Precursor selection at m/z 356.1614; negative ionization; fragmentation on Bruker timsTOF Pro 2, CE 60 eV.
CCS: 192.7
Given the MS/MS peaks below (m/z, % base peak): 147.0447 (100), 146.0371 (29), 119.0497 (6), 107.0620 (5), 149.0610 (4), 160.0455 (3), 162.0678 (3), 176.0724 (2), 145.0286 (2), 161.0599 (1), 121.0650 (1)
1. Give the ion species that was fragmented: [M-H]-
2. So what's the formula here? C19H23N3O4
3. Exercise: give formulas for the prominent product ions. 149.0610 C9H9O2-; 147.0447 C9H7O2-; 119.0497 C8H7O-; 107.0620 C6H7N2-
4. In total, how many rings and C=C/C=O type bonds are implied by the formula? 10
5. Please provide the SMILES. COc1cc2c(cc1OC)C(CC(=O)O)N(Cc1nccnc1C)CC2
6. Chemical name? 2-{6,7-dimethoxy-2-[(3-methylpyrazin-2-yl)methyl]-1,2,3,4-tetrahydroisoquinolin-1-yl}acetic acid
